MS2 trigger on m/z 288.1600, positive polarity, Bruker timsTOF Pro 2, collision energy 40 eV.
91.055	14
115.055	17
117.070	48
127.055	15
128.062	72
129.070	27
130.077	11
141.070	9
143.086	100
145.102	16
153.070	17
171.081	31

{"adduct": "[M+H]+", "formula": "C17H21NO3", "fragments": "171.081 C12H11O+; 143.086 C11H11+; 129.070 C10H9+; 128.062 C10H8+; 117.070 C9H9+", "diagnostic_ions": "91.055 = benzyl/tropylium", "smiles": "O=C(O)c1ccccc1C1CCN(C(=O)CC2CC2)CC1", "name": "2-[1-(2-cyclopropylacetyl)piperidin-4-yl]benzoic acid"}
